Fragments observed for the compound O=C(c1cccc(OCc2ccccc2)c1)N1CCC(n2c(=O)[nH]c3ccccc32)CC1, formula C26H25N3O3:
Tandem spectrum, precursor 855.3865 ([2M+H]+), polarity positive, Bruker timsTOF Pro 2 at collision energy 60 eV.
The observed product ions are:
M/Z|I
428.1979|29
211.0757|100
202.0863|6
121.0292|4
91.0544|11
